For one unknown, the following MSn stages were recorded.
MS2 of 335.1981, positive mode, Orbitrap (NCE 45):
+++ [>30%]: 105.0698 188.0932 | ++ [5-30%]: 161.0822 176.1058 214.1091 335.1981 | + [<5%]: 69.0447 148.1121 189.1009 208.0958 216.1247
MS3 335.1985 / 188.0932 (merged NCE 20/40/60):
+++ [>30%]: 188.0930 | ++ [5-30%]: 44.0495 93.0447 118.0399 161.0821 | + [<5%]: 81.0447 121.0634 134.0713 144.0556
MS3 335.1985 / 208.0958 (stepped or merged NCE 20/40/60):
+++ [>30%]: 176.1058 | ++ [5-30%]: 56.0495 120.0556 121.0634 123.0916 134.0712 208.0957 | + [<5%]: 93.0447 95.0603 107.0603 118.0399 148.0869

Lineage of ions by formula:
C19H23N6+, minus C10H13N gives C9H10N5+
ADDUCT	[M+H]+
FORMULA	C19H22N6
SMILES	C1CN(c2cc(-n3ccnc3)ncn2)CCN1CCc1ccccc1
